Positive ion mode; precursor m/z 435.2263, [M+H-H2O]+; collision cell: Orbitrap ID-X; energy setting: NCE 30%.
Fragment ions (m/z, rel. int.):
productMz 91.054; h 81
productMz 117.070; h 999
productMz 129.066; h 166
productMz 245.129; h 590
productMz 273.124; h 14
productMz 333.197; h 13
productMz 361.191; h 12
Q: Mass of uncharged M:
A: 452.2311
Q: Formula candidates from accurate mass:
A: C27H33FN2OS (-0.4 ppm), C19H35ClF2N6S (-1.0 ppm), C26H32N2O5 (-3.4 ppm), C20H35F6O2P (+3.8 ppm), C21H38ClFN2O3S (+4.5 ppm); 71 CHNOPSFCl formulas within 5 ppm
Q: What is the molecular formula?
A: C26H32N2O5
Q: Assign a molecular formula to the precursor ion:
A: C26H31N2O4+
Q: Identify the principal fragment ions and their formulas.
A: 245.129 C14H17N2O2+; 129.066 C5H9N2O2+; 117.070 C9H9+
Q: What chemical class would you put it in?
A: Organic acids and derivatives > Peptidomimetics > Peptoid-peptide hybrids
Q: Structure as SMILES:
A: CCOC(=O)C(CCc1ccccc1)NC(C)C(=O)N(CC(=O)O)C1Cc2ccccc2C1
Q: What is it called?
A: Delapril
